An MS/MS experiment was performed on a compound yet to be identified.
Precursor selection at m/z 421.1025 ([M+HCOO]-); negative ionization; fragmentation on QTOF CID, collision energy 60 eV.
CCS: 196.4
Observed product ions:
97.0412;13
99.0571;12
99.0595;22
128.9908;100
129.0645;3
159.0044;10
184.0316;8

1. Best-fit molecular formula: C16H22ClFN2O3S
2. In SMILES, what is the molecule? CSCC(CCO)NC(=O)NC1CCOC1c1ccc(Cl)c(F)c1
